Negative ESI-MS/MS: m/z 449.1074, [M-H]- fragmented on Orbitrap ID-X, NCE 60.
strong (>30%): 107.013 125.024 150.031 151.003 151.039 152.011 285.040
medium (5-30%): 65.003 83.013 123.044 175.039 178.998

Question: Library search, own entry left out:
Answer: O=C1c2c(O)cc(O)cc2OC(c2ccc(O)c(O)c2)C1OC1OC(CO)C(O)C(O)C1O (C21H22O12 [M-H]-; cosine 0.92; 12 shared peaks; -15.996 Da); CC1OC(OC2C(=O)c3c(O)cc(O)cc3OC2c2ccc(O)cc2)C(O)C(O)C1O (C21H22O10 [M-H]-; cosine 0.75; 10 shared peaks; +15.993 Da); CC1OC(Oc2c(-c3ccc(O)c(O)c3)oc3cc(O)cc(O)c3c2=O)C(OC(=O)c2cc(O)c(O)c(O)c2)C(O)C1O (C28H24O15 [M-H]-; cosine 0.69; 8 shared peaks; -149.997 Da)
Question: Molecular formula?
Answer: C21H22O11
Question: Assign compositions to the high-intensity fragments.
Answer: 285.040 C15H9O6-, 152.011 C7H4O4-, 151.039 C8H7O3-, 151.003 C7H3O4-, 150.031 C8H6O3-, 125.024 C6H5O3-, 107.013 C6H3O2-, 65.003 C4HO-
Question: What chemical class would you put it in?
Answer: Flavonoid glycosides
Question: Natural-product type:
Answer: Shikimates and Phenylpropanoids; Flavonoids; Dihydroflavonols
Question: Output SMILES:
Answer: CC1OC(OC2C(=O)c3c(O)cc(O)cc3OC2c2ccc(O)c(O)c2)C(O)C(O)C1O
